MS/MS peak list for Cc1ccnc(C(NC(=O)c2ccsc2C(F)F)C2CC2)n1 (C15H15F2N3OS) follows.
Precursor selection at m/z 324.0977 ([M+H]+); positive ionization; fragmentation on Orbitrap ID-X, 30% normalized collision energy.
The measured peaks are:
Masse 132.0678 Int. 46 | Masse 145.0757 Int. 82 | Masse 147.0912 Int. 1000 | Masse 160.9864 Int. 58
